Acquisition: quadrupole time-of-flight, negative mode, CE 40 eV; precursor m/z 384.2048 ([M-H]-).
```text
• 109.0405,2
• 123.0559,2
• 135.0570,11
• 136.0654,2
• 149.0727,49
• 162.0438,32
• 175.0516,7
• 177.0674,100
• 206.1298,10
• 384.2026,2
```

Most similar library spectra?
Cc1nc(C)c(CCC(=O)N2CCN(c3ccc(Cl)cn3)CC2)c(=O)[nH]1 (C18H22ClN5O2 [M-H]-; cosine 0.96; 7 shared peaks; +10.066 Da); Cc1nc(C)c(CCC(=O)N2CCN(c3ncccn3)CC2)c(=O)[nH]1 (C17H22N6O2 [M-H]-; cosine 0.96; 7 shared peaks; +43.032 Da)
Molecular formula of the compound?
C20H27N5O3
What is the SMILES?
CCOc1cccc(N2CCN(C(=O)CCc3c(C)nc(C)[nH]c3=O)CC2)n1
